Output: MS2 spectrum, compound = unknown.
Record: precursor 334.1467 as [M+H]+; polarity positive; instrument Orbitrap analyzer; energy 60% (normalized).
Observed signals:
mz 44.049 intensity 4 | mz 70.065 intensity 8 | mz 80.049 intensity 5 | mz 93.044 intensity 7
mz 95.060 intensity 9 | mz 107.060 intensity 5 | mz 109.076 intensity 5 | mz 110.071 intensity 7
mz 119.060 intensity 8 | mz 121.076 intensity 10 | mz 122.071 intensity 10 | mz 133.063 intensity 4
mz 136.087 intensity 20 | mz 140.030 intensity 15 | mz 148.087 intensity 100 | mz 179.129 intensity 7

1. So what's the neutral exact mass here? 333.1401
2. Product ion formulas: 148.087 C8H10N3+; 140.030 C7H4F2N+; 136.087 C7H10N3+; 122.071 C6H8N3+; 121.076 C7H9N2+
3. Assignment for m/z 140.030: C7H4F2N+
4. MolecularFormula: C16H17F2N5O
5. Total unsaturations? 10
6. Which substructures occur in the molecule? urea, benzene ring, aryl fluoride
7. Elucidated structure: Cc1ccc(N2CC(N(C)C(=O)Nc3c(F)cccc3F)C2)nn1
